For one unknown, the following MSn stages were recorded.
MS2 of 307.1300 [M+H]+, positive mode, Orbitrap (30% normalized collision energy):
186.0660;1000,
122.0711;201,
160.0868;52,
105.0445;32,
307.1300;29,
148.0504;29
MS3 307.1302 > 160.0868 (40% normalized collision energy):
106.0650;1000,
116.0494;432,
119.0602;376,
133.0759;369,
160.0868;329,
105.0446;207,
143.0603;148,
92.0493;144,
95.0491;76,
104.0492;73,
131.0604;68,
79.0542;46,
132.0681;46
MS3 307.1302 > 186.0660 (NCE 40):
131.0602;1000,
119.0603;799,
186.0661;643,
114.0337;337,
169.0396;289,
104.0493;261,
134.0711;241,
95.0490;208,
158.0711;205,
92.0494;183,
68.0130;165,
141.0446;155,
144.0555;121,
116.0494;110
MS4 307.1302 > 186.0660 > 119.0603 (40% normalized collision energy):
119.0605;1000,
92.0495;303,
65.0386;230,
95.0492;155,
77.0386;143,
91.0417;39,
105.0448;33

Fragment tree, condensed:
C16H15N6O+ -(C7H5N3O)-> C9H10N3+
C16H15N6O+ -(C6H7N3)-> C10H8N3O+
Give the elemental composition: C16H14N6O. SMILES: Nc1c(C(=O)NN=Cc2cccnc2)cnn1-c1ccccc1.
